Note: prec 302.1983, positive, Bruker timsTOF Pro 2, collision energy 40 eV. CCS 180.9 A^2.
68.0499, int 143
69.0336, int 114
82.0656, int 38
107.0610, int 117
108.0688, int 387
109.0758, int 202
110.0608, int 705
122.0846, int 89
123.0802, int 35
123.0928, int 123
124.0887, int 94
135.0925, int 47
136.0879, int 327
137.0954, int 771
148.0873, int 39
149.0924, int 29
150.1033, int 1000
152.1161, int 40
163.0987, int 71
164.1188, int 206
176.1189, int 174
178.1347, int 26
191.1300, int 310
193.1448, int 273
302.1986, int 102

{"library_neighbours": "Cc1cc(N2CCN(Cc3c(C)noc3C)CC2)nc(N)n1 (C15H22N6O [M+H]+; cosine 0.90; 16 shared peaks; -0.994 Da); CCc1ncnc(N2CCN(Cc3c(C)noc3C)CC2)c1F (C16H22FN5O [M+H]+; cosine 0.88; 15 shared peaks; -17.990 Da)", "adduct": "[M+H]+", "neutral_mass": "301.1903", "formula": "C16H23N5O", "fragments": "191.1300 C10H15N4+, 150.1033 C8H12N3+, 136.0879 C7H10N3+, 110.0608 C6H8NO+, 108.0688 C6H8N2+", "smiles": "Cc1cc(N2CCN(Cc3c(C)noc3C)CC2)nc(C)n1", "name": "4-{4-[(3,5-dimethyl-1,2-oxazol-4-yl)methyl]piperazin-1-yl}-2,6-dimethylpyrimidine"}
